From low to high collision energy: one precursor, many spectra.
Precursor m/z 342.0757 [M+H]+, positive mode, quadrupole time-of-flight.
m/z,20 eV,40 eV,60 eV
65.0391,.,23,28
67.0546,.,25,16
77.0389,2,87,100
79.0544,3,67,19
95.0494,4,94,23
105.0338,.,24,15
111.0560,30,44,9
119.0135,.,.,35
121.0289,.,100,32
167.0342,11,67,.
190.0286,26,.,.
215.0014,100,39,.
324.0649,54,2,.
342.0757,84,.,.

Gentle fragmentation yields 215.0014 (C8H7O5S+) as the main ion, while stronger fragmentation makes 77.0389 (C6H5+) the main ion.
1. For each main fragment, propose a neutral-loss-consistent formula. 324.0649 C13H14N3O5S+, 215.0014 C8H7O5S+, 121.0289 C7H5O2+, 119.0135 C7H3O2+, 111.0560 C5H7N2O+, 105.0338 C7H5O+, 95.0494 C6H7O+, 79.0544 C6H7+
2. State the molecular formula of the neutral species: C13H15N3O6S
3. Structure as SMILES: COc1cc(C(=O)O)ccc1S(=O)(=O)NCCc1nc(C)no1
